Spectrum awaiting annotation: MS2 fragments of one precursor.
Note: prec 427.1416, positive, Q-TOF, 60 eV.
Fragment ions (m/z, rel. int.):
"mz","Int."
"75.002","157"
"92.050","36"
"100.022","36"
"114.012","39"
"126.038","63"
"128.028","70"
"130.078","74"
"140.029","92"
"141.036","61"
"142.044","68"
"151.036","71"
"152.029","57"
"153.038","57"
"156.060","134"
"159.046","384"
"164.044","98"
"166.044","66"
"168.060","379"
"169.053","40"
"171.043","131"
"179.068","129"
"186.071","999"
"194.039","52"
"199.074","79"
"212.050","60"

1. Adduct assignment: [M+H]+
2. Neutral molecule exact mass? 426.1337
3. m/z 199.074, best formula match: C11H10F3+
4. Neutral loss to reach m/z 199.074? C8H12N4O2S
5. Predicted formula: C19H21F3N4O2S
6. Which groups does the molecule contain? urea; benzene ring; trifluoromethyl
7. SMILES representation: C1CCC1(NC(=O)Nc1nnc(C2CCOCC2)s1)c1cccc(C(F)(F)F)c1
